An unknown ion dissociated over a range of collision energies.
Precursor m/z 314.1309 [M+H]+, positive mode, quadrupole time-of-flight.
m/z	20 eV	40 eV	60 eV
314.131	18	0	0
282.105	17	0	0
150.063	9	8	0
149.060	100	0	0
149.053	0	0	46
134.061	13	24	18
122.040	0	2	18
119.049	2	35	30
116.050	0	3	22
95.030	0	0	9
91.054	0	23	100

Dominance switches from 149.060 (C9H9O2+) to 91.054 (C7H7+) across the collision energy range.
fragments	282.105 C16H13FN3O+, 149.060 C9H9O2+, 119.049 C8H7O+, 91.054 C7H7+
formula	C17H16FN3O2
smiles	COCc1ccccc1C(=O)NCc1nc2cc(F)ccc2[nH]1
name	N-[(5-fluoro-1H-1,3-benzodiazol-2-yl)methyl]-2-(methoxymethyl)benzamide
